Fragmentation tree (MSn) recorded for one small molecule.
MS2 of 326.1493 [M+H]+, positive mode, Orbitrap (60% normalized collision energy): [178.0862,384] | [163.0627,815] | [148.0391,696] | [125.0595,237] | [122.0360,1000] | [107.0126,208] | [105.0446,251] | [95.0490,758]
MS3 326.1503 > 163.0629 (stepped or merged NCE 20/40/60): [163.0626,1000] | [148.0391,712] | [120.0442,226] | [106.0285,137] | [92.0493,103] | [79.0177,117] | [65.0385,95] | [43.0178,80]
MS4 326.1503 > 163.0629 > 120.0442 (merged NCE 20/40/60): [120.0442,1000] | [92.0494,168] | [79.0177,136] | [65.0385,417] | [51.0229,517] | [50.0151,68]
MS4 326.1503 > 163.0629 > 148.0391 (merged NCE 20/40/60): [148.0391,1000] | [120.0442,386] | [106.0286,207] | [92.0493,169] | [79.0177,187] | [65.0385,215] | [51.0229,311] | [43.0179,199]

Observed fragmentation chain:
C18H20N3O3+ -(C9H11N2O)-> C9H9NO2+ -(C2H3O)-> C7H6NO+
C18H20N3O3+ -(C9H11N2O)-> C9H9NO2+ -(CH3)-> C8H6NO2+
Proposed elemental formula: C18H19N3O3
Propose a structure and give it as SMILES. c1cc(OC)cc(OC)c1C(C)=Nn1c(C)cc(C)c(C#N)c1=O
